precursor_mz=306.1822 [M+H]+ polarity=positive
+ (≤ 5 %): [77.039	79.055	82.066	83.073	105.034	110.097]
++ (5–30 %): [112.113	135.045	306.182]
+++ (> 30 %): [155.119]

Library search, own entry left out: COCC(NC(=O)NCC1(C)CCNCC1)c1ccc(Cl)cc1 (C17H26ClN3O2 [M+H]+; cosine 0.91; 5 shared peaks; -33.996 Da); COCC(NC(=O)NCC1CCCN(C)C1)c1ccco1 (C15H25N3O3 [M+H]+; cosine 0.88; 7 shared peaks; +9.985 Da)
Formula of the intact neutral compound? C16H23N3O3
Formula, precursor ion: C16H24N3O3+
Annotated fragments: 155.119 C8H15N2O+; 135.045 C8H7O2+; 112.113 C7H14N+
Which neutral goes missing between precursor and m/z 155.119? C8H9NO2
What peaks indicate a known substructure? 77.039 = phenyl
Moieties: tertiary amine, urea, benzene ring, piperidine
Annotated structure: CN1CCC(CNC(=O)NCc2cccc3c2OCO3)CC1
MS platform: Bruker timsTOF Pro 2
Collision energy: 20/40/60 eV combined
CCS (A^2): 168.6
